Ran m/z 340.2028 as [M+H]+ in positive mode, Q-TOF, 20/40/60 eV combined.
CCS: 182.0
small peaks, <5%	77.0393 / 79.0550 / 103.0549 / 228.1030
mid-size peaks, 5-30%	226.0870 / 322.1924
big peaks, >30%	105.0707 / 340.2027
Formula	C20H25N3O2
Smiles	CNCC1CCN(C(=O)c2cccn(Cc3cccc(C)c3)c2=O)C1
